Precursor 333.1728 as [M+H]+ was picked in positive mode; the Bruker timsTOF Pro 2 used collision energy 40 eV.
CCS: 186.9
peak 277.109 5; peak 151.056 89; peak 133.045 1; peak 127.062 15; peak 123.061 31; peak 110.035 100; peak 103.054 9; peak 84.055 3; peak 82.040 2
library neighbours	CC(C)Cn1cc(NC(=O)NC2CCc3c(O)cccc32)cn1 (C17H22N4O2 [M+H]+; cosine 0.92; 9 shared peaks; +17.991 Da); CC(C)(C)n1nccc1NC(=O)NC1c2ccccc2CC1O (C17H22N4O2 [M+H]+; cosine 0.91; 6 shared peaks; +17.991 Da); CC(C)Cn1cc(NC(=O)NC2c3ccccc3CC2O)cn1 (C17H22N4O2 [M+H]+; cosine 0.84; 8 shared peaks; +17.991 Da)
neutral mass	332.1649
formula	C17H21FN4O2
groups	urea, benzene ring, pyrazole, aryl fluoride
smiles	CC(C)(C)n1cc(NC(=O)NC2CCOc3ccc(F)cc32)cn1
